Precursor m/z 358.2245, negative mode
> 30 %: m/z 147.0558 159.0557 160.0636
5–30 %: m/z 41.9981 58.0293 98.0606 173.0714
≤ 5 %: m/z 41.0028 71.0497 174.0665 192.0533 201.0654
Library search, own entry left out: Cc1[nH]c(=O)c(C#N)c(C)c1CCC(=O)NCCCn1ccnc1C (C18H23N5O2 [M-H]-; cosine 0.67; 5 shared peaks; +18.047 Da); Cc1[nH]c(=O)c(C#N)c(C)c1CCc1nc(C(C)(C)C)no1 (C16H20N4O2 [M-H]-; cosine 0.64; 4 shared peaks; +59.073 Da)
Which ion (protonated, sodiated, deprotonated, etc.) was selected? [M-H]-
Candidate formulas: C19H29N5O2 (-1.0 ppm), C14H32F3N5S (-3.5 ppm), C16H30FN5O3 (-4.2 ppm); 10 CHNOPSFCl formulas within 5 ppm
Composition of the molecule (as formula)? C19H29N5O2
Which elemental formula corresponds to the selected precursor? C19H28N5O2-
rdbe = 8
What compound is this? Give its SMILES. C(=O)(CCc1c(C)[nH]c(=O)c(C#N)c1C)NCC(C)N1CCN(C)CC1
Which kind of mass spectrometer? Orbitrap ID-X
Collision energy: 60% (normalized)
